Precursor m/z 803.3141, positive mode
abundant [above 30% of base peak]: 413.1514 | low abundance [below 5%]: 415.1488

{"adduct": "[2M+Na]+", "formula": "C20H26N2O4S", "instrument": "Bruker timsTOF Pro 2", "collision_energy": "60 eV", "ccs": "261.1"}
